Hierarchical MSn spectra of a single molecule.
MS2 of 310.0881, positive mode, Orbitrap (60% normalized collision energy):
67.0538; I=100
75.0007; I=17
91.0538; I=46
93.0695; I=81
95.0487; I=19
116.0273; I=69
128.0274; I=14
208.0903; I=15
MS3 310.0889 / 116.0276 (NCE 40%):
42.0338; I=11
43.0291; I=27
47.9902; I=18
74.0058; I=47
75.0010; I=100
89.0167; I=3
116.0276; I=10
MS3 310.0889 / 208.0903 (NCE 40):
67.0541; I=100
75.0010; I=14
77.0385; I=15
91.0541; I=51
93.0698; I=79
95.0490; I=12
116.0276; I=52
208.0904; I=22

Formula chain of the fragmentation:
C13H17ClN5S+, minus C10H11ClN2 gives C3H6N3S+
C13H17ClN5S+, minus C3H3ClN2 gives C10H14N3S+
Adduct	[M+H]+
Formula	C13H16ClN5S
Smiles	Cc1nsc(N2C3CCC2CC(n2cc(Cl)cn2)C3)n1
